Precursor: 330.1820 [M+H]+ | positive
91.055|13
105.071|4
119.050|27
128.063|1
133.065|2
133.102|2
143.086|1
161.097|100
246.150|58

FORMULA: C18H23N3O3
GROUPS: alcohol; tertiary amine; benzene ring; pyrrolidine
SMILES: Cc1nnc(C2CC(O)CN2Cc2cccc3c2OC(C)(C)C3)o1
INSTRUMENT: Bruker timsTOF Pro 2
COLLISION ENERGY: stepped 20/40/60 eV
